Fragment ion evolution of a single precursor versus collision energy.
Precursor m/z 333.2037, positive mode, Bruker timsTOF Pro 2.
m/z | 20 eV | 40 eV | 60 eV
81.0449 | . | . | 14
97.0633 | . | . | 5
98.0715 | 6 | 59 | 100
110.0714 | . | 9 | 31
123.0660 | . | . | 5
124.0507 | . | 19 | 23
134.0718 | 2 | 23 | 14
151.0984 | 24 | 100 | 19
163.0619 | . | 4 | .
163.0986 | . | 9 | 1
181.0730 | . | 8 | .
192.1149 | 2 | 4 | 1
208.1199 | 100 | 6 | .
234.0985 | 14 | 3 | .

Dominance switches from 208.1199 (C9H14N5O+) to 98.0715 (C4H8N3+) across the collision energy range.
Adduct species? [M+H]+
Formula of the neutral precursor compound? C16H24N6O2
In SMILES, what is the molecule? Cc1cc(NC(=O)CNC(=O)NC2CCCCC2)n(CCC#N)n1
